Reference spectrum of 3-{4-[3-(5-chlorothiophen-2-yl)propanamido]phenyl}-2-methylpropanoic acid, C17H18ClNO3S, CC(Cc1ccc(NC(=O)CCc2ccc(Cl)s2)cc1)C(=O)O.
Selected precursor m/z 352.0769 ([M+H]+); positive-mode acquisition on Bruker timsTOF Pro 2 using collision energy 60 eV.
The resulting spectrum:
strong (>30%): 106.0657 130.9722
medium (5-30%): 77.0395 119.0737 134.0976
weak (<5%): 78.9412 79.0552 87.0006 93.0582 94.0654 94.9959 132.0820
CCS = 183.5
